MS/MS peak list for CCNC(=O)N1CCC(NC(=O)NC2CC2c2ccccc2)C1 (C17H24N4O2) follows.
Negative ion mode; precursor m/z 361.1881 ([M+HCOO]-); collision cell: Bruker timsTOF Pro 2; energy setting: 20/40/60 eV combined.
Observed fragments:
mz,intensity,formula
111.0563,100,C5H7N2O-
130.0671,10,C9H8N-
132.0801,5,C9H10N-
182.0936,92,C8H12N3O2-
244.1453,59,C14H18N3O-
315.1826,42,C17H23N4O2-
361.1880,8,
